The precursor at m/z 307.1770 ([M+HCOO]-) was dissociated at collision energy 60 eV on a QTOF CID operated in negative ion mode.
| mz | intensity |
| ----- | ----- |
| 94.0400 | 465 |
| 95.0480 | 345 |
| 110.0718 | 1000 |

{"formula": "C14H22N4O", "fragments": "110.0718 C5H8N3-, 94.0400 C4H4N3-", "smiles": "CC(C)c1nncn1CCNC(=O)C1CC1C1CC1"}
